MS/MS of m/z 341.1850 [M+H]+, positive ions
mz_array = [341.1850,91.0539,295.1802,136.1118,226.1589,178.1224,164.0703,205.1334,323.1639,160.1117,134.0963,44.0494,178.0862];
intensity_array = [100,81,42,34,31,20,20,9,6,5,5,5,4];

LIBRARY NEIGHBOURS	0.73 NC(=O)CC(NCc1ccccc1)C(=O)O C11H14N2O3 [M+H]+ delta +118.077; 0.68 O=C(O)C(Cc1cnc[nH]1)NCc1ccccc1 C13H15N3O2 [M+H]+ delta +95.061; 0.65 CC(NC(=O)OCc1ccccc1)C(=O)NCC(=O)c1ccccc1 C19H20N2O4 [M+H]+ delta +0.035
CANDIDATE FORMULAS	C14H25N6O2P (+0.2 ppm), C12H28N4O5S (-0.9 ppm), C20H24N2O3 (-2.8 ppm); 19 CHNOPSFCl formulas within 5 ppm
FORMULA	C20H24N2O3
FRAGMENTS	295.1802 C19H23N2O+, 178.1224 C11H16NO+, 164.0703 C9H10NO2+, 136.1118 C9H14N+, 91.0539 C7H7+
GROUPS	carboxylic acid, amide, secondary amine, benzene ring
SMILES	CCc1cccc(C)c1NC(=O)CC(NCc1ccccc1)C(=O)O
INSTRUMENT	Orbitrap ID-X
COLLISION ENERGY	NCE 20%
